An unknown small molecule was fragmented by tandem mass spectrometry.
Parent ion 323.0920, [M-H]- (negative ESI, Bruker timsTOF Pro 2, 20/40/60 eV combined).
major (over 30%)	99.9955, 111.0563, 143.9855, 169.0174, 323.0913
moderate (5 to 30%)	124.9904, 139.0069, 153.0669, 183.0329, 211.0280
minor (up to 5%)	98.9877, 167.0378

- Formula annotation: C14H17ClN4O3
- Does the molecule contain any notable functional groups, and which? amide; morpholine; aryl chloride
- Can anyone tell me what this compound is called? 4-(4-chloro-1H-pyrrole-2-carbonyl)-2-[5-(propan-2-yl)-1,3,4-oxadiazol-2-yl]morpholine
- Structure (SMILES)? CC(C)c1nnc(C2CN(C(=O)c3cc(Cl)c[nH]3)CCO2)o1
